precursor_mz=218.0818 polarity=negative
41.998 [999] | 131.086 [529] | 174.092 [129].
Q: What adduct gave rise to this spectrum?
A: [M-H]-
Q: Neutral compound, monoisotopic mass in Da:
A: 219.0895
Q: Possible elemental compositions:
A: C10H15F2NS (-1.1 ppm), C7H14ClN5O (+1.8 ppm), C12H13NO3 (-2.1 ppm), C6H14N5O2P (+2.6 ppm), C7H13F4NO2 (+3.8 ppm)
Q: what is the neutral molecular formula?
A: C12H13NO3
Q: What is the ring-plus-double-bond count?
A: 7
Q: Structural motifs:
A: carboxylic acid; lactam; benzene ring
Q: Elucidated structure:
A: C(=O)(O)C1(c2ccccc2)CCC(=O)NC1
Q: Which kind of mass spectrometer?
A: Orbitrap ID-X
Q: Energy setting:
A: NCE 15
